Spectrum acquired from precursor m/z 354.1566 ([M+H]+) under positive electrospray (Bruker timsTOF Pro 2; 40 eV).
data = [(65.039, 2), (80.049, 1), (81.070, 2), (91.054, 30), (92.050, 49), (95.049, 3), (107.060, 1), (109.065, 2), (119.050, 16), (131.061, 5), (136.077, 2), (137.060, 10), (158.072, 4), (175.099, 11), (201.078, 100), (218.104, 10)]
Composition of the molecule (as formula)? C18H19N5O3
Compound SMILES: N(C(=O)Nc1ccn(Cc2ccccn2)n1)C(CO)c1cccc(O)c1
